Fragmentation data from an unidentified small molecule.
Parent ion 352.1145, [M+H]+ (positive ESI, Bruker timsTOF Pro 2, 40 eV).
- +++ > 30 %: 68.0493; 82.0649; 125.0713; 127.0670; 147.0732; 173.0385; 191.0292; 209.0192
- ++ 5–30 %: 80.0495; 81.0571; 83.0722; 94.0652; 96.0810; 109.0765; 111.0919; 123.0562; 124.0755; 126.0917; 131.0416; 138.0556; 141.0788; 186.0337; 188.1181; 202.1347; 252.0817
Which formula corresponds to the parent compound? C13H19F2N3O4S. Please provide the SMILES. C1CC(CC(=O)O)CN(S(=O)(=O)c2c(C(F)F)c(C)nn2C)C1.
